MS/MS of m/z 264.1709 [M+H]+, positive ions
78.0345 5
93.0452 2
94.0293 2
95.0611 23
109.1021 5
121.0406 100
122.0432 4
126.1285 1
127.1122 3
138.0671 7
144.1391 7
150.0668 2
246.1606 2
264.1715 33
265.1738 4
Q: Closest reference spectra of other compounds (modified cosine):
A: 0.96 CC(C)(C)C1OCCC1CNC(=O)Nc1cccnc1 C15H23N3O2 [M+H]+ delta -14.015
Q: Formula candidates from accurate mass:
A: C14H21N3O2 (+0.9 ppm), C12H26NO3P (-5.3 ppm), C13H26ClNO2 (-6.0 ppm), C7H18FN9O (+6.8 ppm); 7 CHNOPSFCl formulas within 10 ppm
Q: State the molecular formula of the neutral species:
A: C14H21N3O2
Q: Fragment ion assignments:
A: 144.1391 C8H18NO+; 138.0671 C6H8N3O+; 121.0406 C6H5N2O+; 109.1021 C8H13+; 95.0611 C5H7N2+; 78.0345 C5H4N+
Q: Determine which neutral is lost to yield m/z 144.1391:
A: C6H4N2O
Q: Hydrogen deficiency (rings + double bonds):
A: 6
Q: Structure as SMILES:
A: CC(C)C1OCCC1CNC(=O)Nc1cccnc1
Q: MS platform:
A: Bruker timsTOF Pro 2
Q: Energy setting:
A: stepped 20/40/60 eV
Q: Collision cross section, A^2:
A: 168.2
